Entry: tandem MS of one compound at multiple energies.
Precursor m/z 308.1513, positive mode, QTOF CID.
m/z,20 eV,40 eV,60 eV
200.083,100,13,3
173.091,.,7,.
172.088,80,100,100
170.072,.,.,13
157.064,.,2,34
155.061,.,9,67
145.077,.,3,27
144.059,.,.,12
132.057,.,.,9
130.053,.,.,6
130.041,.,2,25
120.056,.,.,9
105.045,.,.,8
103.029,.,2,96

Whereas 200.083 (C11H10N3O+) is the most intense fragment under gentle conditions, 172.088 (C10H10N3+) prevails under harsh ones.
{"adduct": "[M+H]+", "fragments": "200.083 C11H10N3O+; 172.088 C10H10N3+; 170.072 C10H8N3+; 155.061 C10H7N2+; 145.077 C9H9N2+; 130.041 C7H4N3+; 103.029 C6H3N2+", "formula": "C17H17N5O", "smiles": "Cc1cccc(NC(=O)C2CCCN2c2ncccc2C#N)n1"}
